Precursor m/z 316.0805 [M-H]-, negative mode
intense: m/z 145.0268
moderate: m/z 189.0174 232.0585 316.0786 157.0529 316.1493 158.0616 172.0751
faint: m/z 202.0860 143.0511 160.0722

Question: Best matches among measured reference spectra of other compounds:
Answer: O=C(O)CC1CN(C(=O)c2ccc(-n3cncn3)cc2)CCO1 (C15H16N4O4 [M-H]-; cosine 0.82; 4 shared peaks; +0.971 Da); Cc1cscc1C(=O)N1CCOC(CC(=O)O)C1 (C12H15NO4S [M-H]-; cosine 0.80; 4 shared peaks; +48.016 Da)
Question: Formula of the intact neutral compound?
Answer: C14H14F3NO4
Question: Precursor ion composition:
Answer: C14H13F3NO4-
Question: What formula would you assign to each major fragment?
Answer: 232.0585 C13H8F2NO-; 157.0529 C10H7NO-; 145.0268 C7H4F3-
Question: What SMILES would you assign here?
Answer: O=C(O)CC1CN(C(=O)c2ccccc2C(F)(F)F)CCO1
Question: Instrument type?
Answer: Bruker timsTOF Pro 2
Question: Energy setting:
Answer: 20/40/60 eV combined
Question: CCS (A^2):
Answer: 173.2
